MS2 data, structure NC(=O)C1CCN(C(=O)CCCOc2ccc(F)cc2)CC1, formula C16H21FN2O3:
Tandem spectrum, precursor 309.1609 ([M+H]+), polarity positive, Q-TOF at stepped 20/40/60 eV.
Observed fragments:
Intense [> 30 %]: 112.0761 [C6H10NO+] 197.1288 [C10H17N2O2+] 309.1615 [C16H22FN2O3+]
Moderate [5–30 %]: 84.0811 [C5H10N+] 129.1030 [C6H13N2O+]
Faint [≤ 5 %]: 94.0659 110.0606 125.0404 [C7H6FO+] 181.0675 [C10H10FO2+]
